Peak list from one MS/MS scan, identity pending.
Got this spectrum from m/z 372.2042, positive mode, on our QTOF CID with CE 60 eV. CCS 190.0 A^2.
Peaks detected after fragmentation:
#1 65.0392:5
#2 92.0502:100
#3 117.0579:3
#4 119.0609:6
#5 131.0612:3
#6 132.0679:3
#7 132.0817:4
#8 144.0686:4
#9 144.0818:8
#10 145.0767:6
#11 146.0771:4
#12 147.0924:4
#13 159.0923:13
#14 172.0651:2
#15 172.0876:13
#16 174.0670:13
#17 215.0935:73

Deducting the [M+H]+ adduct from the precursor gives 372.2042 - 1.0073 = 371.1969 Da.
Taking C19H25N5O3 from the 49 candidates at 10 ppm (+3.2 ppm error, RDBE 10).
Interpretation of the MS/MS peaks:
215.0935 C11H11N4O+, loss of C8H15NO2
172.0876 C10H10N3+, loss of C9H16N2O3
145.0767 C9H9N2+, loss of C10H17N3O3
132.0817 C9H10N+, loss of C10H16N4O3
119.0609 C7H7N2+, loss of C12H19N3O3
92.0502 C6H6N+, loss of C13H20N4O3
65.0392 C5H5+, loss of C14H21N5O3
Parts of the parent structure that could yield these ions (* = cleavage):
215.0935 *C(=O)Nc1cc(C)nn1-c1cc(C)ccn1
172.0876 *c1cc(C)nn1-c1cc(C)ccn1
92.0502 *c1cc(C)ccn1
The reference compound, Cc1ccnc(-n2nc(C)cc2NC(=O)N2CCOC3(CCCOC3)C2)c1, has the formula C19H25N5O3.
